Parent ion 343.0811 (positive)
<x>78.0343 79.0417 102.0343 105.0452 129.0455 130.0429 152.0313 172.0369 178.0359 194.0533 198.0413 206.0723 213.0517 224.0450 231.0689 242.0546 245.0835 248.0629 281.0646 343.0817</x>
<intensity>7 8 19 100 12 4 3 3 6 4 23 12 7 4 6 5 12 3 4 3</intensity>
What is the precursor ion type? [M+H]+. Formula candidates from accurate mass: C11H20ClN2O6P (-2.7 ppm), C17H9F3N4O (+2.9 ppm), C15H15FO8 (-3.7 ppm), C11H16F6O3S (+4.1 ppm); 105 CHNOPSFCl formulas within 10 ppm. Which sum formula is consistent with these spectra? C17H9F3N4O. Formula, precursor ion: C17H10F3N4O+. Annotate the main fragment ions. 242.0546 C10H7F3N3O+, 102.0343 C7H4N+, 78.0343 C5H4N+. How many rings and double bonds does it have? 14. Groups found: nitrile, benzene ring, pyridine, pyrimidine, trifluoromethyl. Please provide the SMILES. N#Cc1cccc(Oc2cc(C(F)(F)F)nc(-c3cccnc3)n2)c1. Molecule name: 3-{[2-(pyridin-3-yl)-6-(trifluoromethyl)pyrimidin-4-yl]oxy}benzonitrile. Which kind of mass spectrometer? Bruker timsTOF Pro 2. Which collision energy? 60 eV. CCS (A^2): 179.5.
